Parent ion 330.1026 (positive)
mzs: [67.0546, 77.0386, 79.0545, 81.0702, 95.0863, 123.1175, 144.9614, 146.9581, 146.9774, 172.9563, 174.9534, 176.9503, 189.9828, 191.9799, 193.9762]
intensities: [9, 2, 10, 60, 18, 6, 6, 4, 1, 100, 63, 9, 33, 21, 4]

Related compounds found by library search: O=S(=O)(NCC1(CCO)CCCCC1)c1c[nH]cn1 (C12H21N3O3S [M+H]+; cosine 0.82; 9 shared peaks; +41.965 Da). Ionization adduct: [M+H]+. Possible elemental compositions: C16H21Cl2NO2 (+1.2 ppm), C7H16F5N5O2S (+2.5 ppm), C8H15F3N7O2P (-7.2 ppm), C13H14F3N5S (+9.5 ppm); 64 CHNOPSFCl formulas within 10 ppm. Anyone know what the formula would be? C16H21Cl2NO2. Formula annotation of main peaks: 189.9828 C7H6Cl2NO+, 172.9563 C7H3Cl2O+, 81.0702 C6H9+. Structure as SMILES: c1(Cl)ccc(C(=O)NC(CCO)C2CCCCC2)c(Cl)c1. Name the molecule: 2,4-dichloro-N-(1-cyclohexyl-3-hydroxypropyl)benzamide. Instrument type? Bruker timsTOF Pro 2. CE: 40 eV. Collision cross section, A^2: 175.6.
